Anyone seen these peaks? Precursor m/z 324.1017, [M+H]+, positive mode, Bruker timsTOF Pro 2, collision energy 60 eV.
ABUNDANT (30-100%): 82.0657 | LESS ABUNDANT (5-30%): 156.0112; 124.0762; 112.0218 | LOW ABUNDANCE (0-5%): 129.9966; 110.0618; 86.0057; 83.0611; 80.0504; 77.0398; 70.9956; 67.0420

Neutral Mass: 323.0940
Candidate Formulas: C22H13NO2 (-0.6 ppm), C13H15FN5O2P (-1.0 ppm), C14H17N3O4S (+1.4 ppm); 63 CHNOPSFCl formulas within 10 ppm
Formula: C14H17N3O4S
Groups: carboxylic acid, amide, thiazole
Smiles: O=C(O)c1cnc(C(C)NC(=O)C(C)c2c(C)noc2C)s1
Name: 2-{1-[2-(3,5-dimethyl-1,2-oxazol-4-yl)propanamido]ethyl}-1,3-thiazole-5-carboxylic acid
